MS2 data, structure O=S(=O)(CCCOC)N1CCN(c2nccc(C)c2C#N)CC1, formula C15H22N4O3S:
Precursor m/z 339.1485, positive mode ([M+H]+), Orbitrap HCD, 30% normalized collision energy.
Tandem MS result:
71.0490 100 C4H7O+
137.0266 92 C4H9O3S+
201.1133 31 C11H13N4+
73.0646 29 C4H9O+
134.0711 27 C7H8N3+
203.1289 13 C11H15N4+
45.0335 13 C2H5O+
160.0868 12 C9H10N3+
